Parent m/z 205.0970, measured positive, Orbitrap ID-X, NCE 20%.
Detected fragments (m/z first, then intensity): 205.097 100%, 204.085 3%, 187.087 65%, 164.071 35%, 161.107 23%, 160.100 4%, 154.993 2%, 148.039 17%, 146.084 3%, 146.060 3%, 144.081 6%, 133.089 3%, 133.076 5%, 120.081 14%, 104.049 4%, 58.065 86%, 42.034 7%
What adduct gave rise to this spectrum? [M+H]+. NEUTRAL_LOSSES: H2O (water) to 187.087; C2H3N (acetonitrile) to 164.071; CO2 (carbon dioxide) to 161.107. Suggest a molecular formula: C11H12N2O2. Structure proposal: CC1=NN(c2ccc(C(=O)O)cc2)CC1.
